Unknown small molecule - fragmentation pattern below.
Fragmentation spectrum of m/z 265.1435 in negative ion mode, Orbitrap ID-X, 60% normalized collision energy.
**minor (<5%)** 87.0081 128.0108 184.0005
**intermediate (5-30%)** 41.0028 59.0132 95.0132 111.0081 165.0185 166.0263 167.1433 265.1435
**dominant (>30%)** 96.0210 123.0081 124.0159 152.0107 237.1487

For [M-H]- the neutral molecule weighs 265.1435 + 1.0073 = 266.1508.
Only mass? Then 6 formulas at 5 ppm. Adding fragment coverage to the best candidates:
C8H19FN6O3 +1.9 ppm, 49%
C13H24F2OS -3.1 ppm, 75%
C15H22O4 -3.9 ppm, 99%
With C15H22O4, the peak at m/z 96.0210 becomes C5H4O2-; with C13H24F2OS it stays unassigned.
The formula C15H22O4 best accounts for the observed fragments, at -3.9 ppm and RDBE 5.
Assign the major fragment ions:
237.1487 C14H21O3-, loss of carbon monoxide (CO)
152.0107 C7H4O4-, loss of C8H17
124.0159 C6H4O3-, loss of C9H17O
123.0081 C6H3O3-, loss of C9H18O
96.0210 C5H4O2-, loss of C10H17O2
Cleaved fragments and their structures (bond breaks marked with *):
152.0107 *CC1=C(O)C(=O)C=C(O)C1=O
Answer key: Homoembelin (C15H22O4); SMILES CCCCCCCCCC1=C(O)C(=O)C=C(O)C1=O
